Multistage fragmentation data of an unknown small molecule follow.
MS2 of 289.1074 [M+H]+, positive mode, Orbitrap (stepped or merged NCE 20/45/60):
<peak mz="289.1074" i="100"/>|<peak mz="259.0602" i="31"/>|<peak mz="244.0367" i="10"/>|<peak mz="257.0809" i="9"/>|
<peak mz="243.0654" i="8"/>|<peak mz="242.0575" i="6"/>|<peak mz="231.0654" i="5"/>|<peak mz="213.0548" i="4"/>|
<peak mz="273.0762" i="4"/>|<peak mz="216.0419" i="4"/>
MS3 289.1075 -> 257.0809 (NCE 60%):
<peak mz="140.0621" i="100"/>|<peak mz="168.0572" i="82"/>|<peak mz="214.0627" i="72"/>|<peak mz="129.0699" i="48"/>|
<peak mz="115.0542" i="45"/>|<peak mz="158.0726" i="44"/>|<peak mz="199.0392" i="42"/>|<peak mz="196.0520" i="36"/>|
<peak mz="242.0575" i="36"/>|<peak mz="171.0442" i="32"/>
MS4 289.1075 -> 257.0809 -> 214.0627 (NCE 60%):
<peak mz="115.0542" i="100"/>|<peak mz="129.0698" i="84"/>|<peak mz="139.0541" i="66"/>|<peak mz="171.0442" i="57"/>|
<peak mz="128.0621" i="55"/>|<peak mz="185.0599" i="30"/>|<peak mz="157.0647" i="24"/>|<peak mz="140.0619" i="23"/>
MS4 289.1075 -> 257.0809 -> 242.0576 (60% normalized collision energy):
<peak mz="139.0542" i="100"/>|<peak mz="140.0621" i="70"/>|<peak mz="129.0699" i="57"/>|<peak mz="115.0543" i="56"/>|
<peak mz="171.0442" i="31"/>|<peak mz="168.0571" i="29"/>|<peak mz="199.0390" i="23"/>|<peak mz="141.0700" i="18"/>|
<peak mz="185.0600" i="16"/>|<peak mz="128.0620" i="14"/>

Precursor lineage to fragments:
C16H17O5+ -(CH4O)-> C15H13O4+ -(C2H3O)-> C13H10O3+
C16H17O5+ -(CH4O)-> C15H13O4+ -(CH3)-> C14H10O4+
What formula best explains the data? C16H16O5. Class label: Phenylpropanoids and polyketides > Coumarins and derivatives > Pyranocoumarins. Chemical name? Racemosin. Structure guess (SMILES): COc1c2c(c(OC)c3oc(=O)ccc13)OC(C)(C)C=C2. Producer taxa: Atalantia racemosa, Atalantia ceylanica.
